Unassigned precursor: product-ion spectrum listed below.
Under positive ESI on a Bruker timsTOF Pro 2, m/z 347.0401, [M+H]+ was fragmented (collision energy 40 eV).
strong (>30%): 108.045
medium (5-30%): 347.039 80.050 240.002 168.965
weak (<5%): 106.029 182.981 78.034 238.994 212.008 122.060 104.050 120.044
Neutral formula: C16H15BrN2O2. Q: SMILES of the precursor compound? O=C(c1cccnc1)N1CCOC(c2ccccc2Br)C1.
